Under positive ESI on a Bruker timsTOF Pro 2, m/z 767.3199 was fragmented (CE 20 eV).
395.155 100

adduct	[2M+Na]+
neutral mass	372.1661
formula	C18H23F3N2O3
